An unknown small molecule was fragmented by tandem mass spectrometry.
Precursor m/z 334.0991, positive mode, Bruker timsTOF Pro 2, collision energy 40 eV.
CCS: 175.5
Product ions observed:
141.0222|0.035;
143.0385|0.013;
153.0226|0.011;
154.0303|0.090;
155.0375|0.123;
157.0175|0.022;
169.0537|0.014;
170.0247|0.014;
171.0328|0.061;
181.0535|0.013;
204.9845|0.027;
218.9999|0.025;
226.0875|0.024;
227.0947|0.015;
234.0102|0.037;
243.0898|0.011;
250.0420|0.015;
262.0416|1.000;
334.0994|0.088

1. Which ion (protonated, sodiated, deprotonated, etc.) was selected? [M+H]+
2. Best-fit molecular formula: C13H20ClN3O3S
3. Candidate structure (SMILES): CCNc1ncc(S(=O)(=O)N(C)CC2CCOC2)cc1Cl
